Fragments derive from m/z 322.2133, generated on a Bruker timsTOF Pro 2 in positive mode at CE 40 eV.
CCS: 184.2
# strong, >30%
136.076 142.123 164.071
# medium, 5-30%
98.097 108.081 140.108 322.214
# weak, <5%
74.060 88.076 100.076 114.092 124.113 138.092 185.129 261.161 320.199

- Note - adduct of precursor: [M+H]+
- Which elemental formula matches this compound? C17H27N3O3
- 2D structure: C1CC1Cc1nc(C)c(C(=O)NCC2CCN(CCO)CC2)o1
